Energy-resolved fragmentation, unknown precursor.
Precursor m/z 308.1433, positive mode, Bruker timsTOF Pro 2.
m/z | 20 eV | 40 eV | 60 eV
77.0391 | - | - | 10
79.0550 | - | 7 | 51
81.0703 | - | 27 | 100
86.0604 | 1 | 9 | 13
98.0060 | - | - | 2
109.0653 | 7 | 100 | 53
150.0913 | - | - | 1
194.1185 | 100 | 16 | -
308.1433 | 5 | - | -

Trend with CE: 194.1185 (C11H16NO2+) dominant early, 81.0703 (C6H9+) dominant late.
Adduct: [M+H]+. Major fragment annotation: 194.1185 C11H16NO2+, 109.0653 C7H9O+, 86.0604 C4H8NO+, 81.0703 C6H9+, 79.0550 C6H7+. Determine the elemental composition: C15H21N3O2S. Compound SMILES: O=C(NCc1nccs1)C1CCCCC1N1CCCC1=O.
